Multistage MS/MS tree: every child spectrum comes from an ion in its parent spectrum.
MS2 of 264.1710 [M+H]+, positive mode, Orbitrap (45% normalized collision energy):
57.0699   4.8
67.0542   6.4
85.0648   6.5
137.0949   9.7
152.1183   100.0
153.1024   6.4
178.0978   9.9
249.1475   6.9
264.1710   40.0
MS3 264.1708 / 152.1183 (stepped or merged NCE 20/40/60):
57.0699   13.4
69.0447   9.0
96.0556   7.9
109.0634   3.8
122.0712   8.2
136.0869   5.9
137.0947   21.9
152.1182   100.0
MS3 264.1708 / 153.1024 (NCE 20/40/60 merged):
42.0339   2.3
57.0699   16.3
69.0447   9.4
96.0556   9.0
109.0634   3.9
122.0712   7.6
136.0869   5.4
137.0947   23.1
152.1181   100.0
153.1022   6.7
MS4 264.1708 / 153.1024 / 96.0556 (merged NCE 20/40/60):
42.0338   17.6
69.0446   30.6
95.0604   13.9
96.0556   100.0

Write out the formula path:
C14H22N3O2+, minus C6H8O2 gives C8H14N3+
Formula: C14H21N3O2
Smiles: CC(C)(C)c1ncc(NC(=O)C2CCOCC2)cn1
